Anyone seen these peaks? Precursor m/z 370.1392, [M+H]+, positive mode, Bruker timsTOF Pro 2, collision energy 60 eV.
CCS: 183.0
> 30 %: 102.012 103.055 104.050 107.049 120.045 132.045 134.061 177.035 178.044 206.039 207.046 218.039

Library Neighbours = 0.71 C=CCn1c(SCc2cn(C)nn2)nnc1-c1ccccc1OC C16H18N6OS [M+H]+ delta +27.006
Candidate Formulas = C20H20FN3OS (+2.2 ppm), C11H20FN5O8 (+6.3 ppm), C9H22F3N5O5S (+6.9 ppm), C25H20ClN (+9.5 ppm); 92 CHNOPSFCl formulas within 10 ppm
Formula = C20H20FN3OS
Precursor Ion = C20H21FN3OS+
Groups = methoxy; thioether; benzene ring; aryl fluoride
Smiles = C=CCn1c(SC(C)c2ccc(F)cc2)nnc1-c1ccccc1OC
